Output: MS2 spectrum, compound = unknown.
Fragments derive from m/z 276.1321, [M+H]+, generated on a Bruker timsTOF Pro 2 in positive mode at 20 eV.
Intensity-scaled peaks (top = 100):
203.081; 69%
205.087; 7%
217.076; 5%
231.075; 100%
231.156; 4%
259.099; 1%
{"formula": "C12H16F3N3O", "smiles": "CCNC(=O)CN(CC)c1cc(C(F)(F)F)ccn1", "name": "N-ethyl-2-{ethyl[4-(trifluoromethyl)pyridin-2-yl]amino}acetamide"}
